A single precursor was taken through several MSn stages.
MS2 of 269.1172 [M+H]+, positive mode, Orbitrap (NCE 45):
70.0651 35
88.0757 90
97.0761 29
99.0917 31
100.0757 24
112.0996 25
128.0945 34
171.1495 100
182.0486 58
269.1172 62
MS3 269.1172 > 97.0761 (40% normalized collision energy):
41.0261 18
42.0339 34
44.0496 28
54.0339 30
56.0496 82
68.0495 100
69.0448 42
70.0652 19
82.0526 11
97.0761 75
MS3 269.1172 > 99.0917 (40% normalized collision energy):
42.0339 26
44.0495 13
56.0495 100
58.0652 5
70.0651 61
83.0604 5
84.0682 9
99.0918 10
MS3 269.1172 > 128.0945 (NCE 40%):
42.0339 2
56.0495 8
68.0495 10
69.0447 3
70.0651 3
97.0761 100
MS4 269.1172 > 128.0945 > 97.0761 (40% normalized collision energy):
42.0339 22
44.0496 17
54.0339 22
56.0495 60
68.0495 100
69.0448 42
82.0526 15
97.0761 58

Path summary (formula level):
C9H21N2O5S+ -(C4H12O5S)-> C5H9N2+
C9H21N2O5S+ -(C4H10O5S)-> C5H11N2+
C9H21N2O5S+ -(C3H9O4S)-> C6H12N2O+ -(CH3O)-> C5H9N2+
- What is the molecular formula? C9H20N2O5S
- Can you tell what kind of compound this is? Organoheterocyclic compounds > Diazinanes > Piperazines
- Deduced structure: C(C(O)CN1CCN(CCO)CC1)S(=O)(=O)O
- What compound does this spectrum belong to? HEPPSO
